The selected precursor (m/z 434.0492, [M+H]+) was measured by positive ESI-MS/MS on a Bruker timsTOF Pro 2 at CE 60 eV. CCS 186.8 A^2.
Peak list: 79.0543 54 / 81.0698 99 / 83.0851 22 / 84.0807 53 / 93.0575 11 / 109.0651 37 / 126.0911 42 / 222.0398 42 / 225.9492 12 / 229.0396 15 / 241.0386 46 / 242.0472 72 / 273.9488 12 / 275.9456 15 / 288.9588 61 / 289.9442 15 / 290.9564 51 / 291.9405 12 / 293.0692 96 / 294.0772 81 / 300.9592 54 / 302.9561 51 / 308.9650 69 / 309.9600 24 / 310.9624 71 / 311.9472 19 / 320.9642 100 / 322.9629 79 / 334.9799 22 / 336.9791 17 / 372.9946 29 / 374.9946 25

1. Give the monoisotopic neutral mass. 433.0413
2. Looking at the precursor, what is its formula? C17H17BrF4N3O+
3. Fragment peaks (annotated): 320.9642 C11H6BrF4N2+; 308.9650 C10H6BrF4N2+; 294.0772 C15H10F4N2+; 293.0692 C15H9F4N2+; 288.9588 C10H5BrF3N2+; 84.0807 C5H10N+; 81.0698 C6H9+; 79.0543 C6H7+
4. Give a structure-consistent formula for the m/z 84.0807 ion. C5H10N+
5. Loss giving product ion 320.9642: C6H11NO
6. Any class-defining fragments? 84.0807 = tetrahydropyridinium (piperidine type)
7. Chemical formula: C17H16BrF4N3O
8. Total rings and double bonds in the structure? 9
9. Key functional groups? amide, aniline nitrogen, benzene ring, pyridine, piperidine, trifluoromethyl, aryl fluoride
10. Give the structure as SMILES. NC(=O)CC1CCN(c2cc(C(F)(F)F)nc3c(F)cc(Br)cc23)CC1
11. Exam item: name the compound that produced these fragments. 2-{1-[6-bromo-8-fluoro-2-(trifluoromethyl)quinolin-4-yl]piperidin-4-yl}acetamide
